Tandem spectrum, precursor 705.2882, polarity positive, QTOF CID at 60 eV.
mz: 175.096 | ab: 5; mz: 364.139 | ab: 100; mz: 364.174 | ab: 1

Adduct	[2M+Na]+
Formula	C17H19N5O3
Smiles	O=C(CN1C(=O)COc2ccccc21)NCCc1nnc2n1CCC2
